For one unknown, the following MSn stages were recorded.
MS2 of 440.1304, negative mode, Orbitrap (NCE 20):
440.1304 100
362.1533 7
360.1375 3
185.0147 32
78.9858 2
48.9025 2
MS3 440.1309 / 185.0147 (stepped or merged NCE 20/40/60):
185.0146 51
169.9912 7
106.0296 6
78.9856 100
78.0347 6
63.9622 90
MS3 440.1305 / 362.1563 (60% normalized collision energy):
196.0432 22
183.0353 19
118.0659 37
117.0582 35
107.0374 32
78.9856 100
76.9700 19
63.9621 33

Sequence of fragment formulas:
C19H26N3O5S2-, minus C12H19N2O2S gives C7H7NO3S-
C19H26N3O5S2-, minus CH2O2S gives C18H24N3O3S-
{"adduct": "[M-H]-", "formula": "C19H27N3O5S2", "class": "Benzene and substituted derivatives / Sulfanilides", "name": "Dofetilide", "smiles": "CN(CCOc1ccc(NS(C)(=O)=O)cc1)CCc1ccc(NS(C)(=O)=O)cc1"}
